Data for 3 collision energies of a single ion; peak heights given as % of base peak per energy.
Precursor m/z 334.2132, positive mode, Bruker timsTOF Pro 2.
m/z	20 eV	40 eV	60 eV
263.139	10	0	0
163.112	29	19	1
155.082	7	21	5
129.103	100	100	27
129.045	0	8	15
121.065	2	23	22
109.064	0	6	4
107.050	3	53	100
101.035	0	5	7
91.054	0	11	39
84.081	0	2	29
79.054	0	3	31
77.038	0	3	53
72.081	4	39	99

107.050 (C7H7O+) becomes the base peak at high energy, while 129.103 (C6H13N2O+) holds that role at low energy.
Adduct	[M+H]+
Fragments	163.112 C11H15O+, 155.082 C7H11N2O2+, 129.103 C6H13N2O+, 129.045 C8H5N2+, 121.065 C8H9O+, 107.050 C7H7O+, 91.054 C7H7+, 84.081 C5H10N+
Formula	C18H27N3O3
Smiles	CC(C)COc1ccccc1CNC(=O)NCC(=O)N1CCCC1
